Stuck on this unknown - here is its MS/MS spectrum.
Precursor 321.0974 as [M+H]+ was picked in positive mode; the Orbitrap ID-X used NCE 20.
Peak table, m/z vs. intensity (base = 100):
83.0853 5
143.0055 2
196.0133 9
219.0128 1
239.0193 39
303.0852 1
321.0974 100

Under [M+H]+, neutral M equals 321.0974 - 1.0073 = 320.0901 Da.
Elemental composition C14H16ClF3N2O (-0.6 ppm, RDBE 6), picked from 37 formulas within 5 ppm.
Product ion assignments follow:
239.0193 C8H7ClF3N2O+, loss of C6H10
196.0133 C7H6ClF3N+, loss of C7H11NO
83.0853 C6H11+, loss of C8H6ClF3N2O
Portions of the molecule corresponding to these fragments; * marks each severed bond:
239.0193 *NC(=O)Nc1ccc(Cl)c(C(F)(F)F)c1
196.0133 *Nc1ccc(Cl)c(C(F)(F)F)c1
83.0853 *C1CCCCC1
The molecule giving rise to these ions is O=C(Nc1ccc(Cl)c(C(F)(F)F)c1)NC1CCCCC1 (C14H16ClF3N2O).
